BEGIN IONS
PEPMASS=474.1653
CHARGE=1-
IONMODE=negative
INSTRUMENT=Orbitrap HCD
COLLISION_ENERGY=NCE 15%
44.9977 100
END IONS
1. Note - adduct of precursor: [M+HCOO]-
2. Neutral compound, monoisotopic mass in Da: 429.1664
3. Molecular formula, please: C23H22F3N3O2
4. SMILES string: C(O)(c1ccccc1)C1CCN(C(=O)c2ccc(-n3ccc(C(F)(F)F)n3)cc2)CC1
